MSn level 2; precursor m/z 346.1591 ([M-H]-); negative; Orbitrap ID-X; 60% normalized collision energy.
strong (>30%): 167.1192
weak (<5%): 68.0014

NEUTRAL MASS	347.1667
FORMULA	C18H25N3O2S
PRECURSOR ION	C18H24N3O2S-
GROUPS	amide; methoxy; benzene ring
SMILES	CCCCC(CC)C(=O)Nc1nnc(Cc2ccc(OC)cc2)s1
NAME	2-ethyl-N-[5-(4-methoxybenzyl)-1,3,4-thiadiazol-2-yl]hexanamide
